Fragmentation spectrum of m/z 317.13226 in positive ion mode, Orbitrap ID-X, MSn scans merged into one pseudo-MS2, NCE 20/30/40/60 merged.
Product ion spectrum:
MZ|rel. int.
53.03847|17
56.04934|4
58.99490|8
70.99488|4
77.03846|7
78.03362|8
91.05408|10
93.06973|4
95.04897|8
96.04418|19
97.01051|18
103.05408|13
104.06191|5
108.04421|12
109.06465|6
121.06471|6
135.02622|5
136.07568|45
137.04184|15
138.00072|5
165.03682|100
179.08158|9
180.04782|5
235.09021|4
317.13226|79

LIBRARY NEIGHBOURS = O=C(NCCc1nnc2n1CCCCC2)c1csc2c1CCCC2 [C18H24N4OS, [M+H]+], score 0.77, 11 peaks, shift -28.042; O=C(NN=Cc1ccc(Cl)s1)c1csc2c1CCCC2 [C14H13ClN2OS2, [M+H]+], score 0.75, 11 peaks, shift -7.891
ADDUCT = [M+H]+
CANDIDATE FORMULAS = C17H20N2O2S (+1.4 ppm), C12H23F3N2S2 (-1.6 ppm), C11H26Cl2N4S (-1.7 ppm), C14H24ClF3S (+3.3 ppm), C8H21ClN6O5 (-3.8 ppm); 25 CHNOPSFCl formulas within 5 ppm
FORMULA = C17H20N2O2S
PRECURSOR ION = C17H21N2O2S+
SMILES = CCC(=NNC(=O)c1csc2c1CCCC2)c1ccc(C)o1
